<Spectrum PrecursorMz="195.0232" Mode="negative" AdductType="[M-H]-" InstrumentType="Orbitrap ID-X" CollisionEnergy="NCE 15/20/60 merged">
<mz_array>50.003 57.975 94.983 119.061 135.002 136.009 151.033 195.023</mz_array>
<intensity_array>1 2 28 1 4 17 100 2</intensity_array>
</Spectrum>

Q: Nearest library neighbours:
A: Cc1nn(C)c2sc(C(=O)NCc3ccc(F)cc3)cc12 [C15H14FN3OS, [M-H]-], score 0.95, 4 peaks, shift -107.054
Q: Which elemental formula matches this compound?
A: C8H8N2O2S
Q: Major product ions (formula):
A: 151.033 C7H7N2S-, 136.009 C6H4N2S-, 135.002 C6H3N2S-
Q: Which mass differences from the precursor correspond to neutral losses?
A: CO2 (carbon dioxide) to 151.033
Q: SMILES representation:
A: Cc1nn(C)c2sc(C(=O)O)cc12
Q: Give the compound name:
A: 1,3-dimethyl-1H-thieno[2,3-c]pyrazole-5-carboxylic acid
